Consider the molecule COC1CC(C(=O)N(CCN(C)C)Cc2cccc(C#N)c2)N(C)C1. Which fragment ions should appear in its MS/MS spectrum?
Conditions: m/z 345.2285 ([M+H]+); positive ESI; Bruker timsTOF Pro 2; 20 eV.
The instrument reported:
TALL: m/z 114.092 [C6H12NO+], 345.229 [C19H29N4O2+]
MEDIUM: m/z 300.171 [C17H22N3O2+], 82.065 [C5H8N+], 187.087 [C11H11N2O+]
CCS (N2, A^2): 183.1
